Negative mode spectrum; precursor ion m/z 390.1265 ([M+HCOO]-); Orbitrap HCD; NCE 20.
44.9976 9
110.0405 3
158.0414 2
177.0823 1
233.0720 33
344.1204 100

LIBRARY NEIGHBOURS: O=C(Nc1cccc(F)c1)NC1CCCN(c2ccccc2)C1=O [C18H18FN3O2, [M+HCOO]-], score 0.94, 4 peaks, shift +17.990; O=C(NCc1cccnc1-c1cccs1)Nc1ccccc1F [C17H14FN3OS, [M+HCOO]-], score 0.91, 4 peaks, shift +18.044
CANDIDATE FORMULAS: C23H20ClN (-0.4 ppm), C18H17F2N3O2 (-1.7 ppm), C13H20FN5O3S (+3.5 ppm), C12H23Cl2F2N5 (-4.5 ppm), C12H22ClF2N3O4 (+4.7 ppm); 36 CHNOPSFCl formulas within 5 ppm
FORMULA: C18H17F2N3O2
NEUTRAL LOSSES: CH2O2 (formic acid from the adduct) to 344.1204
SMILES: Cc1cc(N2CCC(NC(=O)Nc3ccc(F)cc3)C2=O)ccc1F
NAME: 3-[1-(4-FLUORO-3-METHYLPHENYL)-2-OXOPYRROLIDIN-3-YL]-1-(4-FLUOROPHENYL)UREA
